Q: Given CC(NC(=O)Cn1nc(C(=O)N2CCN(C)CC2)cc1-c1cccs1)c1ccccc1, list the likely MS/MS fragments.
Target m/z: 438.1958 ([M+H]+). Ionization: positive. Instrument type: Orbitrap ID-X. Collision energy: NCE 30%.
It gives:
105.070 (23, C8H9+), 317.107 (58, C15H17N4O2S+), 334.133 (100, C15H20N5O2S+)
